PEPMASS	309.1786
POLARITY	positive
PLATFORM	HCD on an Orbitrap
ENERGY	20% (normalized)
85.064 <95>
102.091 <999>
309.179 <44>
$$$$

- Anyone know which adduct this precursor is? [M+H]+
- Formula: C14H23F3N2O2
- Give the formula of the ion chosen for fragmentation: C14H24F3N2O2+
- Exercise: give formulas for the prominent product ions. 102.091 C5H12NO+, 85.064 C5H9O+
- What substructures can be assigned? urea, trifluoromethyl
- Suggested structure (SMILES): O=C(NCC1CCCC(C(F)(F)F)C1)NCC1CCCO1
